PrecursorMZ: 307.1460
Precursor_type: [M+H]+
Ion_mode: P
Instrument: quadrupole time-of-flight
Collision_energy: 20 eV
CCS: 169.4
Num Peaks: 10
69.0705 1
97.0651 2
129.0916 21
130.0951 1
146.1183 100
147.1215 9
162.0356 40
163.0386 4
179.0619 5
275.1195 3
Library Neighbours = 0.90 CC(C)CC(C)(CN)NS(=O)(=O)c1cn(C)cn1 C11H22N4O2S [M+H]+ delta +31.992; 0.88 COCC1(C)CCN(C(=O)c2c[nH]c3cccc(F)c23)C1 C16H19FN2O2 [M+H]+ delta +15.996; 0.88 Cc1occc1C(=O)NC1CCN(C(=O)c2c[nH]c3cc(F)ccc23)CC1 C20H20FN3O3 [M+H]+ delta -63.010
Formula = C16H19FN2O3
Smiles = O=C(NC(C)(CC)CC(=O)OC)c1c[nH]c2cc(F)ccc12
